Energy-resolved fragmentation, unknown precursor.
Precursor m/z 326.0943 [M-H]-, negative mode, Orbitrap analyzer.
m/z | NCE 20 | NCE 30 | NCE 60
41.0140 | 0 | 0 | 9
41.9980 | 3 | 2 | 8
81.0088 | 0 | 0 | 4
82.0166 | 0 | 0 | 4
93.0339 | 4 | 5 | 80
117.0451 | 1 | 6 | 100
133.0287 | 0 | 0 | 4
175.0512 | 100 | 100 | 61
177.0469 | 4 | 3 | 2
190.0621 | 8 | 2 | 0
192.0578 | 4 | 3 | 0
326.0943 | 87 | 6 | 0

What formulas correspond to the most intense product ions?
93.0339 C6H5O-
Write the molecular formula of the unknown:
C17H14FN3O3
Q: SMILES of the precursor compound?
C(c1ccc(F)cc1)c1nnc(NC(=O)COc2ccccc2)o1
